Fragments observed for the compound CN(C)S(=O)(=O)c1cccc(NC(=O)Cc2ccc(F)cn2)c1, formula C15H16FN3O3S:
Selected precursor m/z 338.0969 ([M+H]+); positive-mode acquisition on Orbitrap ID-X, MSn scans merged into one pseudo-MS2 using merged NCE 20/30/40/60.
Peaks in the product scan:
- intense: 83.0291 128.0505 138.0349
- moderate: 57.0135 63.0229 90.0338 92.0494 110.0400 156.0454
- faint: 59.0291 65.0385 108.0443 201.0693 338.0969
